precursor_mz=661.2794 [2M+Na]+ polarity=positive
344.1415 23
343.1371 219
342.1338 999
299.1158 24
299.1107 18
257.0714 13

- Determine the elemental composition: C15H18FN5O2
- MS2 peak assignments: 342.1338 C15H18FN5NaO2+
- Instrument: Bruker timsTOF Pro 2
- Collision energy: 40 eV
- CCS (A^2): 263.9
